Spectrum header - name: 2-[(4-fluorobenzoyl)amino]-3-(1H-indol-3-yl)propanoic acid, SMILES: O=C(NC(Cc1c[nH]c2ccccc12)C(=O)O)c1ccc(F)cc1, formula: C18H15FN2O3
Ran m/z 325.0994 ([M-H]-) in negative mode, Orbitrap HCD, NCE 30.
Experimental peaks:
INTENSE, >30%: 196.0399, 152.0504, 138.0348 | MODERATE, 5-30%: 281.1076, 178.0296, 116.0496, 95.0294, 41.9979
